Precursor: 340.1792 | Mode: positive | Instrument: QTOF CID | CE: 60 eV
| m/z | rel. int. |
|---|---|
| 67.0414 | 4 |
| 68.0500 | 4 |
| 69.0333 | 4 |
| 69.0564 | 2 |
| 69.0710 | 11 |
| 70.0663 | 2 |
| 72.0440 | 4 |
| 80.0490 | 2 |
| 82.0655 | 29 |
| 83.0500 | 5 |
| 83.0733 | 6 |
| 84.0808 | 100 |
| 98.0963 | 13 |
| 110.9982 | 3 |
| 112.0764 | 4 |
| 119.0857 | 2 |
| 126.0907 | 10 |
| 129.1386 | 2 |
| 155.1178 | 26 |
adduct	[M+H]+
formula	C17H26ClN3O2
smiles	CC(CNC(=O)N1CCC(CN(C)C)C1)Oc1ccc(Cl)cc1
